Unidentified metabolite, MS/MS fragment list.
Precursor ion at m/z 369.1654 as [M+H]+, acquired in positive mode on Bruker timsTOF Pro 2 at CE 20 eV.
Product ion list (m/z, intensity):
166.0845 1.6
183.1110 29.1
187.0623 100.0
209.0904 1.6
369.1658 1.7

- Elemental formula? C16H19F3N6O
- What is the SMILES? O=C(NCC1CCN(CC(F)(F)F)C1)Nc1ccc(-n2cccn2)nc1
- Give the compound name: 1-[6-(1H-pyrazol-1-yl)pyridin-3-yl]-3-{[1-(2,2,2-trifluoroethyl)pyrrolidin-3-yl]methyl}urea
